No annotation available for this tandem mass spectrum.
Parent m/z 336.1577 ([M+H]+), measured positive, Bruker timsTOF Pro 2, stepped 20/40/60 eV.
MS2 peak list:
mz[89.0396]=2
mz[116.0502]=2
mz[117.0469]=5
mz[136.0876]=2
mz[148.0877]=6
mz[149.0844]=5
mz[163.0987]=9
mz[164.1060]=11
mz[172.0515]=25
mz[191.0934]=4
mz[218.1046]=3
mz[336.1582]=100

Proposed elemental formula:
C17H17N7O
Resolved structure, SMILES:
c1c(NC)nnc2c1CN(C(=O)c1cnn(-c3ccccc3)n1)CC2
